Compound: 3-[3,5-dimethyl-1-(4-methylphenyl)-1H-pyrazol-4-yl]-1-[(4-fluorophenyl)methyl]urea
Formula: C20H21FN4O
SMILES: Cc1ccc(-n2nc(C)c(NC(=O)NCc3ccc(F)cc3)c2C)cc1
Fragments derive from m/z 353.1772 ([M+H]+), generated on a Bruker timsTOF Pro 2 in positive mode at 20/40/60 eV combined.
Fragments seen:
mz|Relative|annotation
91.055|193|C7H7+
95.061|69|C5H7N2+
106.066|76|C7H8N+
107.073|53|
109.045|121|C7H6F+
118.065|39|C8H8N+
132.081|320|
158.094|61|
159.093|40|
168.078|34|
169.078|38|C8H10FN2O+
170.082|63|
184.089|32|
186.112|54|
211.087|41|C13H11N2O+
213.090|97|C12H11N3O+
228.114|1000|C13H14N3O+
353.178|925|C20H22FN4O+
CCS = 192.3
